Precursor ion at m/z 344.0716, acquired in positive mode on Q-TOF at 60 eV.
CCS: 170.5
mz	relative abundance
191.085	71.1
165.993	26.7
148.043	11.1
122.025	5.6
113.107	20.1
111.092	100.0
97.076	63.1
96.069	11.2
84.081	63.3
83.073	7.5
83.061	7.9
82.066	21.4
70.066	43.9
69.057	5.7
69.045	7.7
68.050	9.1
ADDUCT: [M+H]+
PRECURSOR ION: C11H17F3N3O2S2+
FRAGMENTS: 191.085 C7H15N2O2S+, 111.092 C6H11N2+, 84.081 C5H10N+
FORMULA: C11H16F3N3O2S2
SMILES: c1(C(F)(F)F)csc(CN2CCN(S(C)(=O)=O)C(C)C2)n1
